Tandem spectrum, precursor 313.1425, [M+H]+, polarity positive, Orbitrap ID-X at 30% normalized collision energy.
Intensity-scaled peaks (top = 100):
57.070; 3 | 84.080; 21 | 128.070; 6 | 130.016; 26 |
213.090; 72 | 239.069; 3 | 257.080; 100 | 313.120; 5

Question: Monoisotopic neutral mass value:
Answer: 312.1353
Question: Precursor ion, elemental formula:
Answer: C14H22ClN4O2+
Question: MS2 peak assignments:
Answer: 257.080 C10H14ClN4O2+; 213.090 C9H14ClN4+; 130.016 C4H5ClN3+; 128.070 C6H10NO2+; 84.080 C5H10N+
Question: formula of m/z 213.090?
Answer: C9H14ClN4+
Question: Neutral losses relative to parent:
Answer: C4H8 (butene) to 257.080, C5H8O2 (C5H8O2 (Boc group as isobutene + CO2)) to 213.090
Question: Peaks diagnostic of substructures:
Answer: 84.080 = tetrahydropyridinium (piperidine type), 57.070 = butyl cation
Question: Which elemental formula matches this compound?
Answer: C14H21ClN4O2
Question: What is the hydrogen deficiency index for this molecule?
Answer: 6
Question: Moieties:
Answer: aniline nitrogen; carbamate; piperidine; pyrimidine; aryl chloride
Question: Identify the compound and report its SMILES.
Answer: CC(C)(C)OC(=O)N1CCC(Nc2cc(Cl)ncn2)CC1
